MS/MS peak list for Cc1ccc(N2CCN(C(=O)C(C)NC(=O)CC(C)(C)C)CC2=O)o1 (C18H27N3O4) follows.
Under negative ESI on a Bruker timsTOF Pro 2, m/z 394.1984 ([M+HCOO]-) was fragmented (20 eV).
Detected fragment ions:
Strong: [348.193 [C18H26N3O4-]]
Medium: [179.083 [C9H11N2O2-],251.140 [C13H19N2O3-],250.120 [C12H16N3O3-],225.160 [C12H21N2O2-]]
Weak: [194.119 [C11H16NO2-],153.067 [C7H9N2O2-]]
CCS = 199.0
